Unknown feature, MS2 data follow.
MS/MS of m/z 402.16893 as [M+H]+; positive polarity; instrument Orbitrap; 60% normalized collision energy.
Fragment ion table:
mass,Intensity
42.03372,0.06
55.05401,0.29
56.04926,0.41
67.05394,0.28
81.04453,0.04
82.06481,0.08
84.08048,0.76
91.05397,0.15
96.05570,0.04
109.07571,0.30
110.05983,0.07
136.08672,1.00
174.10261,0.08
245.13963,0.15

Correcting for [M+H]+, the parent compound comes out at 402.16893 - 1.0073 = 401.1617 Da.
Taking C20H24ClN5O2 from the 52 candidates at 5 ppm (-0.5 ppm error, RDBE 11).
Peak-by-peak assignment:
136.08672 C7H10N3+, loss of C13H15ClN2O2
109.07571 C6H9N2+, loss of C14H16ClN3O2
84.08048 C5H10N+, loss of C15H15ClN4O2; tetrahydropyridinium (piperidine type)
56.04926 C3H6N+, loss of C17H19ClN4O2
55.05401 C4H7+, loss of C16H18ClN5O2
Rough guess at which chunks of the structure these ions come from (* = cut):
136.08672 *N(c1ccncn1)C1CC1
84.08048 *C1CCN(*)CC1
56.04926 *N(*)C1CC1
So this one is N-(5-Chloro-2-methoxyphenyl)-4-[cyclopropyl(pyrimidin-4-yl)amino]piperidine-1-carboxamide, C20H24ClN5O2, with SMILES COc1ccc(Cl)cc1NC(=O)N1CCC(N(c2ccncn2)C2CC2)CC1.
